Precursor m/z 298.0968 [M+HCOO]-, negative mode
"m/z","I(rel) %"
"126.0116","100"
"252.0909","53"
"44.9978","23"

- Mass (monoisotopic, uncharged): 253.0982
- Possible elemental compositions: C7H13F2N5O3 (-0.2 ppm), C12H16ClN3O (+1.6 ppm), C10H12FN5O2 (+4.3 ppm); 9 CHNOPSFCl formulas within 5 ppm
- What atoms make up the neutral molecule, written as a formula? C12H16ClN3O
- Major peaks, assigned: 252.0909 C12H15ClN3O-; 126.0116 C6H5ClN-
- 2D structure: O=C(Nc1cccc(Cl)c1)NC1CCNCC1
- Which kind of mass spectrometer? Orbitrap ID-X, MSn scans merged into one pseudo-MS2
- Which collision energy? merged NCE 15/20/40/60
